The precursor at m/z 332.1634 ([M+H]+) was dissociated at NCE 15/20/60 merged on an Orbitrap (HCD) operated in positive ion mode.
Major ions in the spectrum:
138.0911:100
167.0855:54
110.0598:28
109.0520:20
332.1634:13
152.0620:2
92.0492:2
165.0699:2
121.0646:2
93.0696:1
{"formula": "C22H21NO2", "groups": "amide; benzene ring", "smiles": "CCOc1ccccc1NC(=O)Cc1ccc(-c2ccccc2)cc1"}
